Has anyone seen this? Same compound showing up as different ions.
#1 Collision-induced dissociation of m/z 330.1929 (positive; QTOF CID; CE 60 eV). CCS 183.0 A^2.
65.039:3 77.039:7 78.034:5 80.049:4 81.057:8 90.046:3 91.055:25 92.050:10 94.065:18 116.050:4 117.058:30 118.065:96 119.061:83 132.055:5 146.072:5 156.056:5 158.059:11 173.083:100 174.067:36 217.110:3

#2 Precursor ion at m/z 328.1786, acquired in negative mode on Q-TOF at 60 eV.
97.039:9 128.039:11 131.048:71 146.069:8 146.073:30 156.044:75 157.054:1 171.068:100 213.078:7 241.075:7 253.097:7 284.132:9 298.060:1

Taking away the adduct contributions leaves 329.1856 from 330.1929 as [M+H]+, 329.1859 from 328.1786 as [M-H]-.
Neutral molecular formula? C17H23N5O2
Fragment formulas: from the [M-H]- precursor, 284.132 C15H16N4O2-, 213.078 C11H9N4O-, 171.068 C9H7N4-, 146.073 C8H8N3-, 128.039 C8H4N2-
What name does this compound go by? 4-[5-(1-methyl-1H-pyrrol-3-yl)-1H-pyrazole-3-carbonyl]-3-(2-methylpropyl)piperazin-2-one
In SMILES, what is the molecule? CC(C)CC1C(=O)NCCN1C(=O)c1cc(-c2ccn(C)c2)[nH]n1
